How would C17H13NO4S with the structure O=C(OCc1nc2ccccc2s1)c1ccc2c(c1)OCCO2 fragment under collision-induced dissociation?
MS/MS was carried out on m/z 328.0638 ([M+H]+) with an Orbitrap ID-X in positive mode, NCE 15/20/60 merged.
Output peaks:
# dominant
163.039 [C9H7O3+] 148.021 [C8H6NS+]
# intermediate
328.064 [C17H14NO4S+] 310.054 [C17H12NO3S+] 107.012 [C6H3O2+] 104.049 44.979
# minor
153.054 [C8H9O3+]
